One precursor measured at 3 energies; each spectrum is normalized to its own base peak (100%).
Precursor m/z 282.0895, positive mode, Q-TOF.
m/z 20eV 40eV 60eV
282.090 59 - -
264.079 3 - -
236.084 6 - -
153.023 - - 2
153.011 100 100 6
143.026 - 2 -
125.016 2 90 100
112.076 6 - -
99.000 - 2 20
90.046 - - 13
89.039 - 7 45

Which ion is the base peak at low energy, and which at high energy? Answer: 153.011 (C8H6ClO+) and 125.016 (C7H6Cl+), respectively.
- What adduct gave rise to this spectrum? [M+H]+
- Determine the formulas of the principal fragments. 153.011 C8H6ClO+; 125.016 C7H6Cl+; 90.046 C7H6+; 89.039 C7H5+
- what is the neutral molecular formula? C14H16ClNO3
- Record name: 1-(3-chloro-5-methylbenzoyl)piperidine-4-carboxylic acid
- What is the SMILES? Cc1cc(Cl)cc(C(=O)N2CCC(C(=O)O)CC2)c1
